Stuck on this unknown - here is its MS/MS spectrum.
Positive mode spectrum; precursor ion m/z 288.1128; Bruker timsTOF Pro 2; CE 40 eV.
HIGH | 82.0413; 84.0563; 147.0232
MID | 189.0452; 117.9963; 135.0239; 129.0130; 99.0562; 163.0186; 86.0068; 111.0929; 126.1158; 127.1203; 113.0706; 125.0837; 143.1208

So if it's [M+H]+, the molecule itself is 288.1128 - 1.0073 = 287.1055 Da.
Note: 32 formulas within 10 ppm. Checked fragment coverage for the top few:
C8H11F2N9O +0.2 ppm, 85%
C10H17N5O3S +1.1 ppm, 96%
C18H13N3O -1.2 ppm, 82%
C7H18FN5O4S -2.9 ppm, 84%
C8H22N3O4PS -4.7 ppm, 91%
With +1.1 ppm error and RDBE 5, C10H17N5O3S fits the fragments better than the alternatives.
Annotated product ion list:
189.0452 C5H9N4O2S+, loss of C5H9NO
163.0186 C4H7N2O3S+, loss of C6H11N3
147.0232 C4H7N2O2S+, loss of C6H11N3O
135.0239 C3H7N2O2S+, loss of C7H11N3O
129.0130 C4H5N2OS+, loss of C6H13N3O2
117.9963 C3H4NO2S+, loss of C7H14N4O
99.0562 C4H7N2O+, loss of C6H11N3O2S
84.0563 C3H6N3+, loss of C7H12N2O3S
82.0413 C3H4N3+, loss of C7H14N2O3S
Which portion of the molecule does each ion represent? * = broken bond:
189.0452 *CC(*)NS(=O)(=O)c1cnnn1C
163.0186 *N1CCC(NS(*)(=O)=O)C1=O
99.0562 *NC1CCN(*)C1=O
84.0563 *c1cnnn1C
Conclusion: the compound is CC(C)N1CCC(NS(=O)(=O)c2cnnn2C)C1=O, formula C10H17N5O3S.
Because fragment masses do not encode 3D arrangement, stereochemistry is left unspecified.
